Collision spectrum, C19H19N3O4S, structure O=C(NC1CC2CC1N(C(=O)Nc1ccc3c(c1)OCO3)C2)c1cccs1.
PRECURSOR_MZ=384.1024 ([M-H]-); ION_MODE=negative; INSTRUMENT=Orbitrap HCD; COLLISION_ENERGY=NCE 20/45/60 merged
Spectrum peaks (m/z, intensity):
384.1024  100 (C19H18N3O4S-) / 136.0399  61 (C7H6NO2-) / 41.9981  39 (CNO-) / 82.9956  23 (C4H3S-) / 300.0984  17 (C15H14N3O4-) / 108.0451  16 (C6H6NO-) / 95.0133  14 / 65.9980  9 / 134.0242  9 (C7H4NO2-) / 107.0372  6 (C6H5NO-) / 152.0348  4 (C7H6NO3-) / 126.0022  3 / 68.0136  2 (C3H2NO-) / 93.0338  2 (C6H5O-) / 67.0184  2 / 106.0292  2 (C6H4NO-) / 221.0751  2 (C11H13N2OS-)
